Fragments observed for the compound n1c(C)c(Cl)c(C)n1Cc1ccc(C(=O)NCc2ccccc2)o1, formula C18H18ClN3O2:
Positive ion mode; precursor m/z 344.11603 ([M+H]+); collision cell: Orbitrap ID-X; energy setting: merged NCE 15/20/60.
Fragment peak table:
big peaks [over 30%]:
81.03327 214.08647
mid-size peaks [5 to 30%]:
53.03839 91.05409 132.04440 344.11583
small peaks [up to 5%]:
105.03323 157.06472 171.08052 186.09147
